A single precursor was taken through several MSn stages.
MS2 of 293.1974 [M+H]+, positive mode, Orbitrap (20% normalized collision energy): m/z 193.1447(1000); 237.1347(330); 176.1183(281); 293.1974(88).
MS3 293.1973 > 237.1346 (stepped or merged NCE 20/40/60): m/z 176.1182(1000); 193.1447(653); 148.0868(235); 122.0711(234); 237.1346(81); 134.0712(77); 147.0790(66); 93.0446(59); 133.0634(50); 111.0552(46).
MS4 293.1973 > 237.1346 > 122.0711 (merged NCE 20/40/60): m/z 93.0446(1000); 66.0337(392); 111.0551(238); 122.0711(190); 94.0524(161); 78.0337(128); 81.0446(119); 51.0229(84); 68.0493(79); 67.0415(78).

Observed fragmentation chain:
C15H25N4O2+ -(C4H8)-> C11H17N4O2+ -(C5H9NO2)-> C6H8N3+
{"formula": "C15H24N4O2", "smiles": "CC(C)(C)OC(=O)NC1CCCN(c2ncccc2N)C1"}
